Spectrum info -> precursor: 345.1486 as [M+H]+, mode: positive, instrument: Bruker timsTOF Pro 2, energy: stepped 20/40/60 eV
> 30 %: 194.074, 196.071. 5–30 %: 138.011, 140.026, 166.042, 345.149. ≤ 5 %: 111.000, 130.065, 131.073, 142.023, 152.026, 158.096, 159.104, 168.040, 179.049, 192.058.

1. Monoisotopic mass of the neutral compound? 344.1404
2. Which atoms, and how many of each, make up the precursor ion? C18H22ClN4O+
3. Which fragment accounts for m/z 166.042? C9H9ClN+
4. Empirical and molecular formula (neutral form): C18H21ClN4O
5. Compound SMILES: Cc1cnc(C(=O)N(C)C2CCN(c3ccc(Cl)cc3)CC2)cn1
